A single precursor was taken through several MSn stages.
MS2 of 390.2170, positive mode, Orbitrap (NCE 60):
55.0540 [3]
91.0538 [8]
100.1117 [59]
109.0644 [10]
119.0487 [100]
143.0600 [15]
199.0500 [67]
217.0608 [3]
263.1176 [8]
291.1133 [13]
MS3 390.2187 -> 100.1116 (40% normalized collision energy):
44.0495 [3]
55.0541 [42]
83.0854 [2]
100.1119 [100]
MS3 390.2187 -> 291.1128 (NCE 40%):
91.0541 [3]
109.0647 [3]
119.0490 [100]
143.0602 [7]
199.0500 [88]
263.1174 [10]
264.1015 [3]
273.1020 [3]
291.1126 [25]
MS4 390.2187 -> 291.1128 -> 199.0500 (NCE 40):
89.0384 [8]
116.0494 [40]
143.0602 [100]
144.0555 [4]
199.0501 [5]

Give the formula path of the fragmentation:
C24H28N3O2+ -(C18H14N2O2)-> C6H14N+
C24H28N3O2+ -(C6H13N)-> C18H15N2O2+ -(C7H8)-> C11H7N2O2+
1. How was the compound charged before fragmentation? [M+H]+
2. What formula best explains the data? C24H27N3O2
3. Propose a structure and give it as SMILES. Cc1cccc(C(=O)Nc2c(C(=O)N3CCC(C)CC3)[nH]c3ccc(C)cc23)c1
